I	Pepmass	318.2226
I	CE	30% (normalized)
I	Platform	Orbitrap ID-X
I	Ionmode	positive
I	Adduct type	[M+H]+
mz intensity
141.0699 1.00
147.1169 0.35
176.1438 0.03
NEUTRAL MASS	317.2143
CANDIDATE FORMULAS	C20H28FNO (-0.5 ppm), C10H26F3N7O (+0.7 ppm), C23H27N (+3.1 ppm), C15H28F5N (+3.6 ppm), C17H29F2NO2 (-4.1 ppm); 6 CHNOPSFCl formulas within 5 ppm
FORMULA	C23H27N
CLASS	Benzenoids > Naphthalenes
GROUPS	tertiary amine, benzene ring
SMILES	CN(Cc1ccc(C(C)(C)C)cc1)Cc1cccc2ccccc12
NAME	butenafine
